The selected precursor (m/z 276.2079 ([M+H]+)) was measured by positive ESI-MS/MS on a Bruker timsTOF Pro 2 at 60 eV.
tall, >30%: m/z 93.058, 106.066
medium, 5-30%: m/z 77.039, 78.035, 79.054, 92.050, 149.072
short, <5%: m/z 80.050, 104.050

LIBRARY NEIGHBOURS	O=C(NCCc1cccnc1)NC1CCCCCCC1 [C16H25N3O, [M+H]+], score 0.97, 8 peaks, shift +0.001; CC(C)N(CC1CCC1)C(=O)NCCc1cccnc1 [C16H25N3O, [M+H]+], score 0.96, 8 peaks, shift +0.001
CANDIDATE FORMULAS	C13H26FN3O2 (-1.0 ppm), C14H30NO2P (-2.9 ppm), C16H25N3O (+3.1 ppm), C15H30ClNO (-3.5 ppm), C13H29N3OS (-9.1 ppm); 6 CHNOPSFCl formulas within 10 ppm
FORMULA	C16H25N3O
GROUPS	urea; pyridine
SMILES	CC1CCN(C(=O)NCCc2cccnc2)CC(C)C1
